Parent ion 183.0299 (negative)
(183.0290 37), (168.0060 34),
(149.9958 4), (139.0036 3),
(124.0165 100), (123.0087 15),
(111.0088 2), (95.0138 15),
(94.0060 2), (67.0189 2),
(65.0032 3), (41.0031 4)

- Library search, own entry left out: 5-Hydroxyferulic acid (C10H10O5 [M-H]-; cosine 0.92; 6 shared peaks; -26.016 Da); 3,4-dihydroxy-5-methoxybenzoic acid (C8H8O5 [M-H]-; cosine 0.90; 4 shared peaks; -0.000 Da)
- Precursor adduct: [M-H]-
- Formula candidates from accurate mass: C8H8O5 (0.0 ppm), C6H10F2O2S (+1.2 ppm), C9H12S2 (-4.7 ppm)
- Formula: C8H8O5
- Write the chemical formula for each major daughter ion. 168.0060 C7H4O5-, 124.0165 C6H4O3-, 95.0138 C5H3O2-
- Which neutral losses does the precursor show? CH3 (a methyl radical) to 168.0060
- Compound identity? 2,3-Dihydroxy-4-methoxybenzoic acid
- Proposed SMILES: O(C)c1ccc(C(=O)O)c(O)c1O
- Instrument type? Orbitrap ID-X, MSn scans merged into one pseudo-MS2
- Energy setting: NCE 20/30/40/60 merged
